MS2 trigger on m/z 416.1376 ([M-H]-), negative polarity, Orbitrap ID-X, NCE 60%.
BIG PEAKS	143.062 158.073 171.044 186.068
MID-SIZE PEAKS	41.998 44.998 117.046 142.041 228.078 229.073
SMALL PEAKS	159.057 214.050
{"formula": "C22H19N5O4", "smiles": "CC1(c2cccc(-c3noc(CN4CCc5ccccc5C4=O)n3)c2)NC(=O)NC1=O"}
